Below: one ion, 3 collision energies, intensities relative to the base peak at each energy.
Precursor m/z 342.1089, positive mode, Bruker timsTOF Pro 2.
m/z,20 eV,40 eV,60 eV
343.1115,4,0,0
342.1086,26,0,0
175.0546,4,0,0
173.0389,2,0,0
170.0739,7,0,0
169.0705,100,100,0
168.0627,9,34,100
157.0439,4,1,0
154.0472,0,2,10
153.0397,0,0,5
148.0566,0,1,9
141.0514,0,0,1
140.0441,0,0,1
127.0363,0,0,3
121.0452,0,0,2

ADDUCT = [M+H]+
FRAGMENTS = 168.0627 C9H8F2N+
FORMULA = C15H17F2N3O2S
NAME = 6,8-difluoro-1-{[1-(propan-2-yl)-1H-imidazol-4-yl]sulfonyl}-1,2,3,4-tetrahydroquinoline
SMILES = CC(C)n1cnc(S(=O)(=O)N2CCCc3cc(F)cc(F)c32)c1
